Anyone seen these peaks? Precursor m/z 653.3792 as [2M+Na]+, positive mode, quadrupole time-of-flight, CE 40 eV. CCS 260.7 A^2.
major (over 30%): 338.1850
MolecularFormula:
C18H25N3O2
